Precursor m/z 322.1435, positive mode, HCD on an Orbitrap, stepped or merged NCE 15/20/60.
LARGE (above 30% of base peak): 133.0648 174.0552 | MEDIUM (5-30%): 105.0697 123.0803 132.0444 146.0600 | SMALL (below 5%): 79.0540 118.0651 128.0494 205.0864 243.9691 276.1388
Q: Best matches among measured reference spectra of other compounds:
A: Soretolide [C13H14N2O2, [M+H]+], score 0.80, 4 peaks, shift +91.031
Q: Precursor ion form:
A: [M+H]+
Q: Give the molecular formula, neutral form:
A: C20H19NO3
Q: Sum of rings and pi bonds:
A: 12
Q: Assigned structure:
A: Cc1ccc(C(=O)CC(C(=O)O)c2c[nH]c3ccccc23)c(C)c1
Q: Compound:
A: Auxinole
